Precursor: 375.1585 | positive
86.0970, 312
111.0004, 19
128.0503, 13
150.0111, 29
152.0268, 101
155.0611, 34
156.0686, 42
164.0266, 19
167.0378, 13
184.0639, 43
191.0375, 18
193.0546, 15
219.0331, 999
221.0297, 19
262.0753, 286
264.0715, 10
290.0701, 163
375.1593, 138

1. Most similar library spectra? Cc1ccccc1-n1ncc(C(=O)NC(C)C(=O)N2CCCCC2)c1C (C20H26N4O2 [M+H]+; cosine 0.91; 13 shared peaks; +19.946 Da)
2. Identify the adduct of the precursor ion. [M+H]+
3. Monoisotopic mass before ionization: 374.1510
4. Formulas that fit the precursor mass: C19H23ClN4O2 (+0.7 ppm), C16H23F5O4 (-1.1 ppm), C16H29ClF2O3S (+4.9 ppm), C12H17F3N10O (-7.1 ppm); 98 CHNOPSFCl formulas within 10 ppm
5. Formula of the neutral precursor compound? C19H23ClN4O2
6. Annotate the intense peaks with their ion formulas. 262.0753 C13H13ClN3O+; 219.0331 C11H8ClN2O+; 86.0970 C5H12N+
7. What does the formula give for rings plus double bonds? 10
8. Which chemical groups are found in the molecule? amide, benzene ring, piperidine, pyrazole, aryl chloride
9. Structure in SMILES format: Cc1c(C(=O)NC(C)C(=O)N2CCCCC2)cnn1-c1ccccc1Cl
10. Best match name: 1-(2-chlorophenyl)-5-methyl-N-[1-oxo-1-(piperidin-1-yl)propan-2-yl]-1H-pyrazole-4-carboxamide
11. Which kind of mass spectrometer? Bruker timsTOF Pro 2
12. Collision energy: stepped 20/40/60 eV
13. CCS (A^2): 197.3
